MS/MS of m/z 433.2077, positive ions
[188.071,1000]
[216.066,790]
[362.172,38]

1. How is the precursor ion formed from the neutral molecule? [M+H]+
2. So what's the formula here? C21H28N4O6
3. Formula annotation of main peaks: 362.172 C18H24N3O5+; 216.066 C12H10NO3+; 188.071 C11H10NO2+
4. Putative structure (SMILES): O=C(NC(CCCCNC(=O)Cc1c(C)c2ccc(N)cc2oc1=O)C(=O)O)C(C)N
5. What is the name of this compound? D-Ala-Lys-AMCA
6. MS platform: Orbitrap ID-X
7. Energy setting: 30% (normalized)
